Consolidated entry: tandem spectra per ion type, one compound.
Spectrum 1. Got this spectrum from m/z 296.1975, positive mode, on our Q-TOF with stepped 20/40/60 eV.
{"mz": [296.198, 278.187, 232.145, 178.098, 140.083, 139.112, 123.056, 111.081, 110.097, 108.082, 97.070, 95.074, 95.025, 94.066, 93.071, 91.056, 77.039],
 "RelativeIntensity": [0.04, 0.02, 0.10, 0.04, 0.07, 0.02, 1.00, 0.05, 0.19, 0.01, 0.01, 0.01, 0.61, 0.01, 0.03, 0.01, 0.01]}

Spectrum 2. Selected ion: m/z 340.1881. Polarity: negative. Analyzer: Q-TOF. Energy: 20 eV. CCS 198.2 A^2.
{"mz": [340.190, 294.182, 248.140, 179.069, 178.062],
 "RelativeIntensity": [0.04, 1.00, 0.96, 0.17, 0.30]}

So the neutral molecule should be 295.1902 from 296.1975 as [M+H]+; 295.1899 from 340.1881 as [M+HCOO]-.
{"formula": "C15H25N3O3", "fragments": "from the [M+H]+ precursor, 232.145 C13H18N3O+, 140.083 C6H10N3O+, 123.056 C6H7N2O+, 110.097 C7H12N+, 95.025 C4H3N2O+", "smiles": "C1C(OCC)C(C)(C)C1(O)CNC(=O)c1cnn(CC)c1"}
